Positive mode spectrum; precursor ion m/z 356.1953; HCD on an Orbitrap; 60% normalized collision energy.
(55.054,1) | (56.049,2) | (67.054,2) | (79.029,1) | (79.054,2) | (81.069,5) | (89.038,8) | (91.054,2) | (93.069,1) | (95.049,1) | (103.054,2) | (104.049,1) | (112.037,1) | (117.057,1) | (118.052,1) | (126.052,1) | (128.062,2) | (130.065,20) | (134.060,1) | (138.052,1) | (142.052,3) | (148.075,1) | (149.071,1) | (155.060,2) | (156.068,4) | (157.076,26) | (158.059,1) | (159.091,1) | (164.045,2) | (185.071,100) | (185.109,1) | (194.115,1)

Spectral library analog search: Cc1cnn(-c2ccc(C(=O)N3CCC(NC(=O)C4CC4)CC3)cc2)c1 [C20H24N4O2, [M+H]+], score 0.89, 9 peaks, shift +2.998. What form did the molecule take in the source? [M+H]+. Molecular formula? C20H25N3O3. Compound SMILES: Cc1cc(C(=O)N2CCOC3(CCOCC3)CC2)ccc1-n1cccn1.
